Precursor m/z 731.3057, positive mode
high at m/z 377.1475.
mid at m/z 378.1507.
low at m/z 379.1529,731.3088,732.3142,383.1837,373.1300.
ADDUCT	[2M+Na]+
FORMULA	C20H22N2O4
INSTRUMENT	Bruker timsTOF Pro 2
COLLISION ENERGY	20 eV
CCS	268.4
